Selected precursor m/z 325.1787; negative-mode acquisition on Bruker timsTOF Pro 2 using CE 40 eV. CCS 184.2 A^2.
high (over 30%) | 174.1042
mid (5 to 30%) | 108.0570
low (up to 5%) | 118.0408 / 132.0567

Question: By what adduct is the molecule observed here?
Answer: [M-H]-
Question: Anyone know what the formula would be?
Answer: C17H22N6O
Question: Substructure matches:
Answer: nitrile, pyridine
Question: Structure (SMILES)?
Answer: CC(C)(C)c1ccc(C#N)c(NCC2CCOC2c2ncn[nH]2)n1
